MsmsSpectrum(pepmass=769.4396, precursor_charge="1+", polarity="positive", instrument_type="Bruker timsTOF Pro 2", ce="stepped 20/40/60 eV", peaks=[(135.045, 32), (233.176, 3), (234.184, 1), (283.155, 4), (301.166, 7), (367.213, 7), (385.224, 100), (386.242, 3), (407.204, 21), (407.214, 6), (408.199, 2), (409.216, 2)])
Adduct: [2M+H]+
Formula: C21H28N4O3
Fragments: 385.224 C21H29N4O3+; 367.213 C21H27N4O2+; 301.166 C16H21N4O2+; 283.155 C16H19N4O+; 233.176 C13H21N4+; 135.045 C8H7O2+
Rdbe: 10
Smiles: c1cc(OC)ccc1C(=O)Nc1c[nH]nc1C1CCCN(C(=O)CCCC)C1
